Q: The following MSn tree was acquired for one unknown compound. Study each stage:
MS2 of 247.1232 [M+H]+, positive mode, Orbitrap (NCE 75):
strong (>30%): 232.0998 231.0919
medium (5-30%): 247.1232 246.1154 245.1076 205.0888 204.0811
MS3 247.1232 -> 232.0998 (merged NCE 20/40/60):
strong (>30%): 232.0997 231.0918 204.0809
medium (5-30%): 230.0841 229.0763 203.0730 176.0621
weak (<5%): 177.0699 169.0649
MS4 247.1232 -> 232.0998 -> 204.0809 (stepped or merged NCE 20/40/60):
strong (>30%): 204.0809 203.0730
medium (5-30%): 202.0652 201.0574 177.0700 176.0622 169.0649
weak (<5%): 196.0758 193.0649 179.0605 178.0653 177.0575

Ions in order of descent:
C17H15N2+ -(CH3)-> C16H12N2+ -(CH2N)-> C15H10N+
{"formula": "C17H14N2", "class": "Organoheterocyclic compounds > Indoles and derivatives > Carbazoles", "smiles": "Cc1c2ccncc2c(C)c2c1[nH]c1ccccc12", "name": "ellipticine", "reported_from": "Ochrosia elliptica, Neisosperma acuminatum, among others"}
